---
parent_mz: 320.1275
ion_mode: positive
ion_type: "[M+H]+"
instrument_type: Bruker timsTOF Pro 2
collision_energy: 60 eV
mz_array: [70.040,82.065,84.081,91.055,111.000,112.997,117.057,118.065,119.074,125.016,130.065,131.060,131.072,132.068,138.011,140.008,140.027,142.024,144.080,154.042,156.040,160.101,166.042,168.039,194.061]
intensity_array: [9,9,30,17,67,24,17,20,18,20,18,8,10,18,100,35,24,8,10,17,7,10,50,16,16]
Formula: C15H18ClN5O. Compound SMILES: CC(C(=O)N1CCN(c2cccc(Cl)c2)CC1)n1cncn1.
